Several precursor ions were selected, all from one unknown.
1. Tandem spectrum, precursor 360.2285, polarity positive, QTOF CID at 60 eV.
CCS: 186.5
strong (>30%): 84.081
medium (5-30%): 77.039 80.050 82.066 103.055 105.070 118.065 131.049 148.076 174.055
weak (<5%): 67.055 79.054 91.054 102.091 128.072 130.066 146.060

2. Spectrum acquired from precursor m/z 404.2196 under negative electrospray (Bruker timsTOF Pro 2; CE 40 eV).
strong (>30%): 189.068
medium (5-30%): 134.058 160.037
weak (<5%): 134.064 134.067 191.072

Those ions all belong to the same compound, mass 359.2212 from 360.2285 as [M+H]+; 359.2214 from 404.2196 as [M+HCOO]-.
1. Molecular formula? C20H29N3O3
2. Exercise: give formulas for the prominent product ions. from the [M+H]+ precursor, 131.049 C9H7O+, 105.070 C8H9+, 103.055 C8H7+, 84.081 C5H10N+, 82.066 C5H8N+
3. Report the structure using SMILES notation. c1ccc(CCNC(=O)N2CCC(OC3CCCC3)CC2)cc1C(N)=O
